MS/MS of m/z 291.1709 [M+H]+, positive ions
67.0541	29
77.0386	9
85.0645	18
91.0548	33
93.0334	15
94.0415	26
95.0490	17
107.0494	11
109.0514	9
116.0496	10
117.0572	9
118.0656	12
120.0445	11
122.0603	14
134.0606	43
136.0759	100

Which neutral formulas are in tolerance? C16H22N2O3 (+2.0 ppm), C14H27O4P (-3.7 ppm), C11H23ClN6O (+5.0 ppm), C9H19FN8O2 (+7.3 ppm); 14 CHNOPSFCl formulas within 10 ppm. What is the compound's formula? C16H22N2O3. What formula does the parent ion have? C16H23N2O3+. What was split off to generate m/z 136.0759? C8H13NO2. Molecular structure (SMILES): O=C(N1CCN(c2cccc(O)c2)CC1)C1(O)CCCC1. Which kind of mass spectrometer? Bruker timsTOF Pro 2. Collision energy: 60 eV. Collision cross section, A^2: 173.7.
